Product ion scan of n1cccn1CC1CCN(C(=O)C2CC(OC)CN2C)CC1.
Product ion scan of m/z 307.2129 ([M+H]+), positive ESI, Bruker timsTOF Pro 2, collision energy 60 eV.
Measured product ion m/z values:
low [<5%]: 80.0498 [C5H6N+]
mid [5-30%]: 67.0423 [C4H5N+], 114.0918 [C6H12NO+]
high [>30%]: 82.0657 [C5H8N+]
Ion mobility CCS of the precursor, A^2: 173.7
